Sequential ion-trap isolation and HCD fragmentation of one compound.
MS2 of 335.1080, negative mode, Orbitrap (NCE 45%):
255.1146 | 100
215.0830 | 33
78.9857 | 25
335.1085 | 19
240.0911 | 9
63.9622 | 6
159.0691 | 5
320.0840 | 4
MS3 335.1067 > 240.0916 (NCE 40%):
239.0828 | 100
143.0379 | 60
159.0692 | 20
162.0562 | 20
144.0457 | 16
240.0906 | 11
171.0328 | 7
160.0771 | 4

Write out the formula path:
C16H19N2O4S- -(C2H7O2S)-> C14H12N2O2-
Adduct	[M-H]-
Formula	C16H20N2O4S
Smiles	c12ccc(C(=O)N3CCC(S(C)(=O)=O)C3)cc1C(C)(C)C(=O)N2
